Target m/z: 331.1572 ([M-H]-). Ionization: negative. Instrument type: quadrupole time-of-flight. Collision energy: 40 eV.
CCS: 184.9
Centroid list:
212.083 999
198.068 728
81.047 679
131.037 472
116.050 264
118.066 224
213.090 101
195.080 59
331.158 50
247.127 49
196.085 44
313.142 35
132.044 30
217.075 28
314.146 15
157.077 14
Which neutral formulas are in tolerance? C20H20N4O (+2.3 ppm), C16H25FO6 (+2.9 ppm), C11H26ClFN4O4 (+5.5 ppm); 41 CHNOPSFCl formulas within 10 ppm
Which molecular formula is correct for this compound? C20H20N4O
Candidate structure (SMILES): Cc1cc(C(=O)Nc2ccccc2CN2CCc3ccccc32)[nH]n1
Identify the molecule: N-{2-[(2,3-dihydro-1H-indol-1-yl)methyl]phenyl}-3-methyl-1H-pyrazole-5-carboxamide
